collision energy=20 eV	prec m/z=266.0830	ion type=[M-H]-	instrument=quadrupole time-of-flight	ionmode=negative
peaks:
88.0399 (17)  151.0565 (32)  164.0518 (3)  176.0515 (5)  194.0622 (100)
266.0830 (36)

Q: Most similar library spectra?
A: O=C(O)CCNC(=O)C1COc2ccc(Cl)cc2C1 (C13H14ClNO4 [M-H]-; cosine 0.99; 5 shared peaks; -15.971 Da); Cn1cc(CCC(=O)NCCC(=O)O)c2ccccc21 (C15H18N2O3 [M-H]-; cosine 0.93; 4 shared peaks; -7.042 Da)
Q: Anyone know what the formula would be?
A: C13H14FNO4
Q: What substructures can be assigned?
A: carboxylic acid; amide; benzene ring; aryl fluoride
Q: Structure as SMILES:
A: O=C(O)CCNC(=O)C1COc2ccc(F)cc2C1
